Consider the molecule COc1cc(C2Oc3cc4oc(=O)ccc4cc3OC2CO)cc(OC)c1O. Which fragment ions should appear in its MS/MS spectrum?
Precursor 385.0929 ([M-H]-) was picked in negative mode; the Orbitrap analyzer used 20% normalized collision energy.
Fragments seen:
     Mass  height % annotation
=============================
 176.0106       100   C9H4O4-
 177.0184        24   C9H5O4-
 367.0812         2 C20H15O7-
 385.0920         6 C20H17O8-
